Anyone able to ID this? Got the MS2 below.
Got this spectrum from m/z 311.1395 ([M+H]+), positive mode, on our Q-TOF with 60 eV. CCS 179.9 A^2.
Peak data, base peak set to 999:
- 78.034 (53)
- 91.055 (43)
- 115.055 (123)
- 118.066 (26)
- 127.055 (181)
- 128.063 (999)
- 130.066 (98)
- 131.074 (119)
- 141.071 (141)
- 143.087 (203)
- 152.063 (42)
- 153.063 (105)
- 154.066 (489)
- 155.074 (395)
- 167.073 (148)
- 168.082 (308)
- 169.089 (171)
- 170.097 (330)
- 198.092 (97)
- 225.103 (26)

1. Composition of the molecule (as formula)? C18H18N2O3
2. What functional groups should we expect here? carboxylic acid, amide, benzene ring, pyridine, pyrrolidine
3. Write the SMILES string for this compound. Cc1ccc(-c2cncc(C(=O)N3CCC(C(=O)O)C3)c2)cc1
